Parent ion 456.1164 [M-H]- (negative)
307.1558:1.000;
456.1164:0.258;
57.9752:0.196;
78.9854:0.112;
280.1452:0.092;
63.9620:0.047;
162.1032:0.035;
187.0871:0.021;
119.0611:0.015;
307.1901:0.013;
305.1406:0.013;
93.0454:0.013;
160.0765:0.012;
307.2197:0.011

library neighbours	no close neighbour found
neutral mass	457.1242
formula	C21H23N5O3S2
precursor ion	C21H22N5O3S2-
smiles	S1C(Nc2ccc(C(=O)N3CCN(c4ccccn4)CC3)cc2)=NC2CS(=O)(=O)CC12
instrument	Orbitrap ID-X
collision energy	merged NCE 20/30/60
